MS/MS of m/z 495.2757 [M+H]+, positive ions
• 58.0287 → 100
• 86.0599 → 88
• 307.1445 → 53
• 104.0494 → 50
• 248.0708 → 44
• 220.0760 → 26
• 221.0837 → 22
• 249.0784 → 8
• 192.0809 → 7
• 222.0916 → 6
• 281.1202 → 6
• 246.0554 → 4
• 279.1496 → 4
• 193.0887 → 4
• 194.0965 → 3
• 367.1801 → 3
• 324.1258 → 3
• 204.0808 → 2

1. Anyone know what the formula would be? C31H34N4O2
2. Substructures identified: amide, tertiary amine, benzene ring, indole, piperidine
3. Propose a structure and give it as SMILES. CCN(C)C(=O)c1ccc2c(C(=Nc3ccc(CN4CCCCC4)cc3)c3ccccc3)c(O)[nH]c2c1
4. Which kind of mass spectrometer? Orbitrap ID-X
5. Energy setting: NCE 60
